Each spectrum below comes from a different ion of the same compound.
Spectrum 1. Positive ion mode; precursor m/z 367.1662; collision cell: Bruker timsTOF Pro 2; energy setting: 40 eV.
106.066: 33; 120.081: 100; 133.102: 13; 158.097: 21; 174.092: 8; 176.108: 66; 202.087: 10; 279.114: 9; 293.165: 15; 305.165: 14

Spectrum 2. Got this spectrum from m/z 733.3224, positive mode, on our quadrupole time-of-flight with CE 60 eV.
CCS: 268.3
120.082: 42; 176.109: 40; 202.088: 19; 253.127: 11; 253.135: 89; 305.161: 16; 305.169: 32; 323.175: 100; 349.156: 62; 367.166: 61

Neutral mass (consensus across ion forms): 366.1589 from 367.1662 as [M+H]+; 366.1576 from 733.3224 as [2M+H]+
Identify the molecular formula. C21H22N2O4. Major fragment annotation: from the [M+H]+ precursor, 293.165 C19H21N2O+; 176.108 C11H14NO+; 158.097 C11H12N+; 120.081 C8H10N+; 106.066 C7H8N+. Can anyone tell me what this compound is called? 2-({4-[2-(2,3-dihydro-1H-indol-1-yl)-2-oxoethyl]phenyl}carbamoyl)-2,2-dimethylacetic acid. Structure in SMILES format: CC(C)(C(=O)O)C(=O)Nc1ccc(CC(=O)N2CCc3ccccc32)cc1.
